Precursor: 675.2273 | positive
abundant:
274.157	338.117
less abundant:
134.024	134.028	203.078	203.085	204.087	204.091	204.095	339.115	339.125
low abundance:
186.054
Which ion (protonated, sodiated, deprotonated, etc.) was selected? [2M+H]+
Which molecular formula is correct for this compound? C15H19N3O4S
Unsaturation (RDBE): 8
Which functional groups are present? imide; aniline nitrogen; sulfonamide; benzene ring; pyrrolidine
SMILES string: O=C1CC(c2ccc(NS(=O)(=O)N3CCCC3)cc2)CC(=O)N1
Record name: N-[4-(2,6-dioxopiperidin-4-yl)phenyl]pyrrolidine-1-sulfonamide
Which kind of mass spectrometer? Bruker timsTOF Pro 2
Collision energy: 40 eV
